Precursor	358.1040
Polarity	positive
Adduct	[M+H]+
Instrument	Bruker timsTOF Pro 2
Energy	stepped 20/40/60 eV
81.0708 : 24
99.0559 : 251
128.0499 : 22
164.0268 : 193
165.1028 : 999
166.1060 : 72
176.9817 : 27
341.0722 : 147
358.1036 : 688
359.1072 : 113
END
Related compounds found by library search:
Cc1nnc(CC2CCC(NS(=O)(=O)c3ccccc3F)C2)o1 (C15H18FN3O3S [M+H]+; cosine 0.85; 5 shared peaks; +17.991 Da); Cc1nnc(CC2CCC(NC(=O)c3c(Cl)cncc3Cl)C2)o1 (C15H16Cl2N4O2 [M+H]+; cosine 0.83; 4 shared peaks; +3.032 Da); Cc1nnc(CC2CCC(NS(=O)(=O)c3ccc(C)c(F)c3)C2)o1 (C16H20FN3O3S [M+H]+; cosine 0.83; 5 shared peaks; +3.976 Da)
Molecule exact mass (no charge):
357.0959
Give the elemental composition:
C15H17F2N3O3S
Main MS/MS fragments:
165.1028 C9H13N2O+, 99.0559 C4H7N2O+
Molecular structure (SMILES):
Cc1nnc(CC2CCC(NS(=O)(=O)c3cc(F)ccc3F)C2)o1
